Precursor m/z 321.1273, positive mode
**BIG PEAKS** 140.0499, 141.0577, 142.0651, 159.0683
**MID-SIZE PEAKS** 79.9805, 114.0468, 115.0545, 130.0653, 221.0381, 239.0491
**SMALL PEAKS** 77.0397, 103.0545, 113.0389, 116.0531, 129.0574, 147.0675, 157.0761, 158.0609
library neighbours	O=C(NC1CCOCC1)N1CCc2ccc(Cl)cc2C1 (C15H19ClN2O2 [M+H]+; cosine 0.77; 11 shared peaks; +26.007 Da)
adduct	[M+H]+
formula	C16H20N2O3S
precursor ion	C16H21N2O3S+
fragments	159.0683 C10H9NO+; 142.0651 C10H8N+; 140.0499 C10H6N+
smiles	CCC1(CNS(=O)(=O)c2ccc3[nH]c(=O)c(C)cc3c2)CC1
instrument	Bruker timsTOF Pro 2
collision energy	60 eV
ccs	183.9
